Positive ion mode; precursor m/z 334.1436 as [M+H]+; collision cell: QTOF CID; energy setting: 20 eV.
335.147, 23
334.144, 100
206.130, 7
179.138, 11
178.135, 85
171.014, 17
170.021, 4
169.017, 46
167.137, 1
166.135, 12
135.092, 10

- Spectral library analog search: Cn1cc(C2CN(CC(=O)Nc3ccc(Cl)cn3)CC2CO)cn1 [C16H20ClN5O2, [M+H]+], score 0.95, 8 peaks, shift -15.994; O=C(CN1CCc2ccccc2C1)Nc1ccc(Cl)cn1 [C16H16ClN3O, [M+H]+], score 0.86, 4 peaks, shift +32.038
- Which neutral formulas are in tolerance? C13H20F5NO3 (0.0 ppm), C10H24FN3O6S (-2.0 ppm), C16H20ClN5O (+2.1 ppm), C18H20FNO4 (-3.9 ppm); 53 CHNOPSFCl formulas within 10 ppm
- Formula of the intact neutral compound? C16H20ClN5O
- The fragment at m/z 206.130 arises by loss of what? C5H5ClN2
- Structural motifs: amide; tertiary amine; pyridine; piperidine; pyrazole; aryl chloride
- 2D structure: Cn1cc(C2CCN(CC(=O)Nc3ccc(Cl)cn3)CC2)cn1
- Chemical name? N-(5-chloropyridin-2-yl)-2-[4-(1-methyl-1H-pyrazol-4-yl)piperidin-1-yl]acetamide
